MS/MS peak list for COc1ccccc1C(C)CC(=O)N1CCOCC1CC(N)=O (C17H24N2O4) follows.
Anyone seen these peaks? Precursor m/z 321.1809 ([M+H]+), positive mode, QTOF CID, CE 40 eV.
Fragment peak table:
S (over 30%)	135.081 [C9H11O+]	86.060 [C4H8NO+]
M (5 to 30%)	105.071 [C8H9+]
W (up to 5%)	145.095	120.056 [C8H8O+]
Collision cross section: 169.0
